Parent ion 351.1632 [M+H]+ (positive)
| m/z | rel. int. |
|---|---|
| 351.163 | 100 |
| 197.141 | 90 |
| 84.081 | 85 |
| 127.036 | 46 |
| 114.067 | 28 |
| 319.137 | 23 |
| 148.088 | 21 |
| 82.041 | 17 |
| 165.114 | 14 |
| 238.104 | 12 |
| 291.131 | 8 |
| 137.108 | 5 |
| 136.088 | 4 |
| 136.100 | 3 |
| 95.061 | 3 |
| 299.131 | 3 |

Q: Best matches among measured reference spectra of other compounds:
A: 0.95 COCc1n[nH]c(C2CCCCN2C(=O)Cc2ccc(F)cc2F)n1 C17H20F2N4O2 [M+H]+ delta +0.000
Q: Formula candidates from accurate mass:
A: C17H20F2N4O2 (+1.4 ppm), C23H18N4 (+7.9 ppm), C13H16F2N10 (+9.1 ppm), C9H21F3N6O5 (+9.6 ppm); 61 CHNOPSFCl formulas within 10 ppm
Q: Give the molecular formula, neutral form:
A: C17H20F2N4O2
Q: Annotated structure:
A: COCc1n[nH]c(C2CCCCN2C(=O)Cc2c(F)cccc2F)n1
Q: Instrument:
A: Bruker timsTOF Pro 2
Q: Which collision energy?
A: 20/40/60 eV combined
Q: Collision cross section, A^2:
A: 178.3
